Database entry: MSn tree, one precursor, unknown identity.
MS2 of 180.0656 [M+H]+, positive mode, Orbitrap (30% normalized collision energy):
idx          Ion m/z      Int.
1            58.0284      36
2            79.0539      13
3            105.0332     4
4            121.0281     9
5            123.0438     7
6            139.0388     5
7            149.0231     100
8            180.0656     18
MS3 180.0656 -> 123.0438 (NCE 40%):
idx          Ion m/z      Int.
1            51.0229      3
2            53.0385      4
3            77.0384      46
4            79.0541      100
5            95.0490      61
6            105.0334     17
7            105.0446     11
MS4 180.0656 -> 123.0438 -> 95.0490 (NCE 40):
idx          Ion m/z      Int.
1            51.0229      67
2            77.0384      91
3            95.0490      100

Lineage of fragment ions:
C9H10NO3+ -(C2H3NO)-> C7H7O2+ -(CO)-> C6H7O+
Question: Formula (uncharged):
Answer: C9H9NO3
Question: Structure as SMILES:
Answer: CNC(=O)c1cccc(C(=O)O)c1
Question: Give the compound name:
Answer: 3-(methylcarbamoyl)benzoic Acid
